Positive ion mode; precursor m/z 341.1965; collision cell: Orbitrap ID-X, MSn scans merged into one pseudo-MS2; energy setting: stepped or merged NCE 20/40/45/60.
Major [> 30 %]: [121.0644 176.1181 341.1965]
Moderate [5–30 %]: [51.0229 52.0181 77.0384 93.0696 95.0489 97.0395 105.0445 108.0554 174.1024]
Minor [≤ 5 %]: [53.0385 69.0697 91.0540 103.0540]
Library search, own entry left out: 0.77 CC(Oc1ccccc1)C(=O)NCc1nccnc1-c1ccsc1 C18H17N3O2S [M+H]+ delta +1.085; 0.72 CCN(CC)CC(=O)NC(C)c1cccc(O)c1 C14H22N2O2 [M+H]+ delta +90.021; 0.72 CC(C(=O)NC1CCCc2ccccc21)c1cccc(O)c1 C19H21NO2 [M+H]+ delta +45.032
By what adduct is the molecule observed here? [M+H]+
Candidate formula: C19H24N4O2
Propose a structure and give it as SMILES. CC(Oc1ccccc1)C(=O)NCC1CCN(c2cnccn2)CC1
